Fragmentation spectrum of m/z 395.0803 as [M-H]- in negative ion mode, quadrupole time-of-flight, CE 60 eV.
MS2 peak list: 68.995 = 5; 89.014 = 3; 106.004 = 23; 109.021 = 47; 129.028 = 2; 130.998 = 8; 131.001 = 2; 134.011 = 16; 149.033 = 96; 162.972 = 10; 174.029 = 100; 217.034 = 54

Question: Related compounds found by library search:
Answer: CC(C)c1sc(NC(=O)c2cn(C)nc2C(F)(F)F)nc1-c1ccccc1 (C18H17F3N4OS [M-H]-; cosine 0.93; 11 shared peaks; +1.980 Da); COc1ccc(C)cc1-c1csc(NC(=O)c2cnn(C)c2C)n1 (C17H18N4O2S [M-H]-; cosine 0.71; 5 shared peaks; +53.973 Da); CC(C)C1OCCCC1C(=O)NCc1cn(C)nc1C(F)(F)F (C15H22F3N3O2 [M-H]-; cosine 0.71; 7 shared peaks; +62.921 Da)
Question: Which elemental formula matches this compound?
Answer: C17H15F3N4O2S
Question: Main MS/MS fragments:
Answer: 174.029 C6H3F3N3-; 149.033 C5H4F3N2-; 109.021 C5H2FN2-; 89.014 C5HN2-; 68.995 CF3-
Question: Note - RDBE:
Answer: 11
Question: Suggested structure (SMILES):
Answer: COc1ccc(-c2nc(NC(=O)c3cn(C)nc3C(F)(F)F)sc2C)cc1
Question: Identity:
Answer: N-[4-(4-methoxyphenyl)-5-methyl-1,3-thiazol-2-yl]-1-methyl-3-(trifluoromethyl)-1H-pyrazole-4-carboxamide
